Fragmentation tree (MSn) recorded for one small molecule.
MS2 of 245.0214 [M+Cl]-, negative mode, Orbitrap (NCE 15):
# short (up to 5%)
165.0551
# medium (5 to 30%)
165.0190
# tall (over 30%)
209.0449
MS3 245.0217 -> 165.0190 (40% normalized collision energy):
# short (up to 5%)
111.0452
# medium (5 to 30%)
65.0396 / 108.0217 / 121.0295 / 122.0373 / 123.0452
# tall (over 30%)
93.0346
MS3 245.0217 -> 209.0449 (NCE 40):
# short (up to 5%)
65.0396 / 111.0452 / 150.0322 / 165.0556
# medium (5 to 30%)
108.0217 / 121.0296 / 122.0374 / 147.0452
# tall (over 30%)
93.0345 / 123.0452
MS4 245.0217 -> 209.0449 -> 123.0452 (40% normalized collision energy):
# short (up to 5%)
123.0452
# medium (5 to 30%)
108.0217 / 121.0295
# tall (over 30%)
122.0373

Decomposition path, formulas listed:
C10H10ClO5- -(C2H5ClO)-> C8H5O4-
C10H10ClO5- -(ClH)-> C10H9O5- -(C3H2O3)-> C7H7O2-
Determine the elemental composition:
C10H10O5
Chemical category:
Benzene and substituted derivatives / Benzoic acids and derivatives
Natural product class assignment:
Shikimates and Phenylpropanoids > Coumarins > Isocoumarins
Top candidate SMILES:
CC1OC(=O)c2c(O)ccc(O)c2C1O
Which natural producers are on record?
Paraconiothyrium sporulosum
